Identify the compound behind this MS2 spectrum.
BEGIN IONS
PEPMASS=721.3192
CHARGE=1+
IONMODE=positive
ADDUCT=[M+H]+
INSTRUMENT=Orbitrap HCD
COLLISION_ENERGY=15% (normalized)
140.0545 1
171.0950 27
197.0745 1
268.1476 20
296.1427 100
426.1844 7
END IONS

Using [M+H]+, the arithmetic 721.3192 - 1.0073 gives 720.3119 Da for M.
Of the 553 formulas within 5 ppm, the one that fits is C37H48N6O5S2 (-1.2 ppm, RDBE 17).
Fragment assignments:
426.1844 C23H28N3O3S+, loss of C14H21N3O2S
296.1427 C14H22N3O2S+, loss of C23H27N3O3S
268.1476 C13H22N3OS+, loss of C24H27N3O4S
171.0950 C8H15N2S+, loss of C29H34N4O5S
What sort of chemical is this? Amino acids, peptides, and analogues
Structure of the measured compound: ritonavir, C37H48N6O5S2, N(C(=O)C(NC(=O)N(C)Cc1csc(C(C)C)n1)C(C)C)C(Cc1ccccc1)CC(O)C(Cc1ccccc1)NC(=O)OCc1cncs1.
